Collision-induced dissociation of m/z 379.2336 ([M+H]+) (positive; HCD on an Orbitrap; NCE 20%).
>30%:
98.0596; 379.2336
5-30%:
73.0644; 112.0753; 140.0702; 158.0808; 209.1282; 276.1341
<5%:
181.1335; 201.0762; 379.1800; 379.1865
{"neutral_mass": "378.2267", "precursor_ion": "C19H31N4O4+", "fragments": "276.1341 C14H18N3O3+, 209.1282 C11H17N2O2+, 112.0753 C6H10NO+, 98.0596 C5H8NO+, 73.0644 C4H9O+", "formula": "C19H30N4O4", "rdbe": "7", "groups": "methoxy; urea; piperidine; pyrrolidine", "smiles": "COCC1(c2noc(C3CCN(C(=O)N4CCCC4)CC3)n2)CCOCC1"}
